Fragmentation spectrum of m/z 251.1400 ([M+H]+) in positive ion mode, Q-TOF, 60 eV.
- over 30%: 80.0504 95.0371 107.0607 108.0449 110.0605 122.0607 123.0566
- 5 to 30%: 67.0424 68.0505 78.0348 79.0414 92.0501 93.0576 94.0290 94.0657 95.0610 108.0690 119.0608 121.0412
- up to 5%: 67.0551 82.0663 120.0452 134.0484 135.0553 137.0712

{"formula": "C13H18N2O3", "smiles": "COc1cnccc1CNC(=O)C1CCCOC1", "name": "N-[(3-methoxypyridin-4-yl)methyl]oxane-3-carboxamide"}
